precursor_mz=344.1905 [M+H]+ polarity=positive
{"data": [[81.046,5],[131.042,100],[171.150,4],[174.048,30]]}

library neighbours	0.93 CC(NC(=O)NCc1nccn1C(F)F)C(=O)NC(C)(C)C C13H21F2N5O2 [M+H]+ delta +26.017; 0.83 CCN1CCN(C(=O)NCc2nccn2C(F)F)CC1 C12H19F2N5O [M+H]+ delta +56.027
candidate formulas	C18H25N5S (+0.5 ppm), C13H29NO9 (-2.9 ppm), C15H23F2N5O2 (+3.6 ppm), C9H26ClN9O3 (-4.3 ppm); 33 CHNOPSFCl formulas within 10 ppm
formula	C15H23F2N5O2
fragments	174.048 C6H6F2N3O+, 171.150 C9H19N2O+, 131.042 C5H5F2N2+
rdbe	6
name	N-{[1-(difluoromethyl)-1H-imidazol-2-yl]methyl}-4-(2,2-dimethylpropanoyl)piperazine-1-carboxamide
smiles	CC(C)(C)C(=O)N1CCN(C(=O)NCc2nccn2C(F)F)CC1
instrument	Bruker timsTOF Pro 2
collision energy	40 eV
ccs	171.1
